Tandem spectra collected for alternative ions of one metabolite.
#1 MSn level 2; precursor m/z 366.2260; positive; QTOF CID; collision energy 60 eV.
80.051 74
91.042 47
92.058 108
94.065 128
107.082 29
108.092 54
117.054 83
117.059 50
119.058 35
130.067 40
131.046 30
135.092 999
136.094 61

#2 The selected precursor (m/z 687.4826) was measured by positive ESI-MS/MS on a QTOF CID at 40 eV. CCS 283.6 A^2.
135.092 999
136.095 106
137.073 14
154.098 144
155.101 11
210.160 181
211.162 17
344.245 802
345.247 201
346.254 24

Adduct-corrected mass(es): 343.2368 from 366.2260 as [M+Na]+; 343.2377 from 687.4826 as [2M+H]+.
{"formula": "C19H29N5O", "fragments": "from the [M+Na]+ precursor, 135.092 C8H11N2+; 117.059 C8H7N+; 117.054 C6H8NNa+; 94.065 C6H8N+; 80.051 C5H6N+", "smiles": "CC(C)c1cc(C(=O)NC2CCCc3c2cnn3C)nn1C(C)(C)C", "name": "1-tert-butyl-N-(1-methyl-4,5,6,7-tetrahydro-1H-indazol-4-yl)-5-(propan-2-yl)-1H-pyrazole-3-carboxamide"}
